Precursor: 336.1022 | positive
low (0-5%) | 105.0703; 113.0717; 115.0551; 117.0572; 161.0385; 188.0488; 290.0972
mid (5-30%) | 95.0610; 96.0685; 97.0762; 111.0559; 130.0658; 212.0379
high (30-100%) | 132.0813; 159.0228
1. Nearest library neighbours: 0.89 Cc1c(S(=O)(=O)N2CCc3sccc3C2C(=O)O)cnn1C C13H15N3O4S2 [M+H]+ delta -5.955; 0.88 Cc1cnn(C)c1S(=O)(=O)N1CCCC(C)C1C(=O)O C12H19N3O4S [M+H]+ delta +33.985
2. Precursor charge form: [M+H]+
3. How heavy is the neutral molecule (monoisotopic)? 335.0940
4. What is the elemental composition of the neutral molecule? C15H17N3O4S
5. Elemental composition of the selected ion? C15H18N3O4S+
6. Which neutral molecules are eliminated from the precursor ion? CH2O2 (formic acid (or H2O + CO)) to 290.0972
7. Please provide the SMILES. Cc1c(S(=O)(=O)N2CCc3ccccc3C2C(=O)O)cnn1C
8. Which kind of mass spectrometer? Bruker timsTOF Pro 2
9. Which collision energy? 40 eV
